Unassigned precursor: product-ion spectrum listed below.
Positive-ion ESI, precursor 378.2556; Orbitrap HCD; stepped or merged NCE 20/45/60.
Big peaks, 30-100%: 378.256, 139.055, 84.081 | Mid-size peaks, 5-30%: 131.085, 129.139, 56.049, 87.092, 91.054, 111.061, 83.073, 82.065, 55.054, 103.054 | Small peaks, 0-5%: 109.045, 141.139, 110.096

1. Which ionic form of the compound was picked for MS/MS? [M+H]+
2. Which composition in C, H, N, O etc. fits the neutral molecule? C21H32FN3O2
3. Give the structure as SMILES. N1(C(C)C)CCN(C2CCN(C(=O)C(C)Oc3cccc(F)c3)CC2)CC1
